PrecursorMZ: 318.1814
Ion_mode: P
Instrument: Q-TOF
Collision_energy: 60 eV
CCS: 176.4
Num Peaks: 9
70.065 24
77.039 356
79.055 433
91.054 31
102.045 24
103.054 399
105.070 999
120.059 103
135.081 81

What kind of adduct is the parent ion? [M+NH4]+. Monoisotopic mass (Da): 300.1474. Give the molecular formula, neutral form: C17H20N2O3. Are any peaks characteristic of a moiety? 91.054 = benzyl/tropylium; 77.039 = phenyl. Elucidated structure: CN(Cc1cccc(N(C)C)c1)C(=O)c1cc(O)cc(O)c1. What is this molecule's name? N-{[3-(dimethylamino)phenyl]methyl}-3,5-dihydroxy-N-methylbenzamide.
